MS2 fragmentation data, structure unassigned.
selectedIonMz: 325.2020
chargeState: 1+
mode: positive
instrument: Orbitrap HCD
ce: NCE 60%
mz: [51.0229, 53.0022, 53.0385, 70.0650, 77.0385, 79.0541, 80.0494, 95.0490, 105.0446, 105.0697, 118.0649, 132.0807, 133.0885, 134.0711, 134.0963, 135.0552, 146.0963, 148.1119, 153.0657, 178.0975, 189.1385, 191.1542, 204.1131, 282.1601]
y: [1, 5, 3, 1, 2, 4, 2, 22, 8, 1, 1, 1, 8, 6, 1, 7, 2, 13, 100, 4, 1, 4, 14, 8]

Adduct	[M+H]+
Neutral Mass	324.1950
Precursor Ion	C19H25N4O+
Fragments	282.1601 C17H20N3O+; 204.1131 C11H14N3O+; 148.1119 C10H14N+; 135.0552 C7H7N2O+; 134.0711 C7H8N3+; 133.0885 C9H11N+; 105.0446 C6H5N2+; 53.0022 C3HO+
Formula	C19H24N4O
Rdbe	10
Groups	amide; aniline nitrogen; benzene ring; piperazine; pyrazole
Smiles	Cc1cccc(N2CCN(C(=O)c3cc(C4CC4)[nH]n3)CC2)c1C
Name	1-(3-CYCLOPROPYL-1H-PYRAZOLE-5-CARBONYL)-4-(2,3-DIMETHYLPHENYL)PIPERAZINE
